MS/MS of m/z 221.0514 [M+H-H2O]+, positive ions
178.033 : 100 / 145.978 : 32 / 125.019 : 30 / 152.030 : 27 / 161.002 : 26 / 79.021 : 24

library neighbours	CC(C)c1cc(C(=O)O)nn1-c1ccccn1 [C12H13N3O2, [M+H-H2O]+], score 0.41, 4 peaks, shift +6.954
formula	C11H8F2N2O2
name	1-(2,4-difluorophenyl)-5-methyl-1H-pyrazole-3-carboxylic acid
smiles	Cc1cc(C(=O)O)nn1-c1ccc(F)cc1F
instrument	Orbitrap ID-X
collision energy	NCE 60
